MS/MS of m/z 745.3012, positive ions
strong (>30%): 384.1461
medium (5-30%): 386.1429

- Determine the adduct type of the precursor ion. [2M+Na]+
- Which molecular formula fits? C19H24ClN3O2
- PRECURSOR_FORMULA: C38H48Cl2N6NaO4+
- Sum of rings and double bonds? 9
- MS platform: Bruker timsTOF Pro 2
- Collision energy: 60 eV
- CCS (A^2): 284.6
